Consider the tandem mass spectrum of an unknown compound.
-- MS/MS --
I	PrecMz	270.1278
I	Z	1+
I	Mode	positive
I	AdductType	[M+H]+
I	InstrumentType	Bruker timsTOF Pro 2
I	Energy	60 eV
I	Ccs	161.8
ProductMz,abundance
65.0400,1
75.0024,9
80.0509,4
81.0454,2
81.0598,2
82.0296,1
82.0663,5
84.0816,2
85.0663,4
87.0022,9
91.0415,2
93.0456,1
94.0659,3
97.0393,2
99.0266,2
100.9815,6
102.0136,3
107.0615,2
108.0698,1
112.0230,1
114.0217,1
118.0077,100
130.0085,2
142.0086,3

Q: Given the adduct [M+H]+, what is the neutral mass? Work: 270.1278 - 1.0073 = 269.1205 Da.
Exam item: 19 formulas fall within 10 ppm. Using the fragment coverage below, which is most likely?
C9H20FN3O3S -1.6 ppm, 90%
C10H13F2N7 +1.8 ppm, 87%
C12H19N3O2S +2.7 ppm, 98%
The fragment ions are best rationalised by C12H19N3O2S (delta +2.7 ppm, RDBE 5).
Which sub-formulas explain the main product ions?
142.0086 C4H4N3OS+, loss of C8H16O
118.0077 C2H4N3OS+, loss of C10H16O
102.0136 C2H4N3S+, loss of C10H16O2
100.9815 C2HN2OS+, loss of C10H19NO
85.0663 C5H9O+, loss of C7H11N3OS
Annotated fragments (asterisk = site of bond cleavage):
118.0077 *Sc1n[nH]c(=O)n1*
85.0663 *CC1CCCO1
Annotation: O=c1[nH]nc(SC2CCCC2)n1CC1CCCO1, C12H19N3O2S
